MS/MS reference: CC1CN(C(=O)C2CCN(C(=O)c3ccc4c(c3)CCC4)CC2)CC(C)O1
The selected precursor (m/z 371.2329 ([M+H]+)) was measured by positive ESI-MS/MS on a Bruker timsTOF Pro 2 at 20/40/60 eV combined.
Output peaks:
tall (> 30 %): 145.065; 371.234
medium (5–30 %): 91.055; 115.055; 117.070
Collision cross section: 199.4
